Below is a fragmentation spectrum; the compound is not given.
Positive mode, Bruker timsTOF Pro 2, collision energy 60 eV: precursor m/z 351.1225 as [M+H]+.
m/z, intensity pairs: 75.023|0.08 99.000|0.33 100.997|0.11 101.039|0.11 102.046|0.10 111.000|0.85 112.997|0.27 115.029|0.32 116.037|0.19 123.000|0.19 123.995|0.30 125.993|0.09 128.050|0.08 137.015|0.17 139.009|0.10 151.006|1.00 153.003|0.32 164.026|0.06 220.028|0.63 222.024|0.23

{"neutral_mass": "350.1146", "formula": "C16H19ClN4O3", "smiles": "C(OC)C1CN(C(=O)c2nn(-c3cccc(Cl)c3)nc2C)CCO1"}
